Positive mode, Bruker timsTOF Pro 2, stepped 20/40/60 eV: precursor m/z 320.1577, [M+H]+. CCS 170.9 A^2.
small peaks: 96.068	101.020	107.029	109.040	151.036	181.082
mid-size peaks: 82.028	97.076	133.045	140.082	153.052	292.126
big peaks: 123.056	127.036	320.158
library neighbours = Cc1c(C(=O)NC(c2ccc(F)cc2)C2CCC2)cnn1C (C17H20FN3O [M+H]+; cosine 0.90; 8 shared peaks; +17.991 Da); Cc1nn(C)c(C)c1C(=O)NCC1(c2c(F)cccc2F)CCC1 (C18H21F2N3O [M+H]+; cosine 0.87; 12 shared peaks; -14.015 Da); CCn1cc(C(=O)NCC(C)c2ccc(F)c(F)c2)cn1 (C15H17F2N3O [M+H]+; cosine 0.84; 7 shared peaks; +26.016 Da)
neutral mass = 319.1496
candidate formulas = C12H25N5OS2 (+1.2 ppm), C17H19F2N3O (+2.5 ppm), C16H24ClF2NO (-3.2 ppm), C9H23F2N5O3S (+4.6 ppm), C12H22FN5O2S (+8.1 ppm); 30 CHNOPSFCl formulas within 10 ppm
formula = C17H19F2N3O
fragments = 153.052 C9H7F2+; 140.082 C6H10N3O+; 127.036 C7H5F2+; 123.056 C6H7N2O+; 97.076 C5H9N2+
rdbe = 9
smiles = Cc1nn(C)cc1C(=O)NCC1(c2c(F)cccc2F)CCC1
